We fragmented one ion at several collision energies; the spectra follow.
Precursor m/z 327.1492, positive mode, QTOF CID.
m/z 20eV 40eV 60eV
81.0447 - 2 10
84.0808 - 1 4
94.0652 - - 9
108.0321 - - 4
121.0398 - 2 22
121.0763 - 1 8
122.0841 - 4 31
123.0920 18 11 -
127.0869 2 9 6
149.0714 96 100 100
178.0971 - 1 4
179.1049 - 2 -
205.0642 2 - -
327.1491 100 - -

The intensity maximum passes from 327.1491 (C14H23N4O3S+) at low energy to 149.0714 (C8H9N2O+) at high energy.
Question: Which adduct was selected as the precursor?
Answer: [M+H]+
Question: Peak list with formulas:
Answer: 149.0714 C8H9N2O+; 123.0920 C7H11N2+; 122.0841 C7H10N2+; 121.0398 C6H5N2O+; 81.0447 C4H5N2+
Question: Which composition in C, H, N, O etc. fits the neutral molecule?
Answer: C14H22N4O3S
Question: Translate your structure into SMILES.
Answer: CS(=O)(=O)N1CCCC1CNC(=O)c1cnn2c1CCCC2
Question: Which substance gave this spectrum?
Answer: N-{[(2R)-1-methanesulfonylpyrrolidin-2-yl]methyl}-4H,5H,6H,7H-pyrazolo[1,5-a]pyridine-3-carboxamide
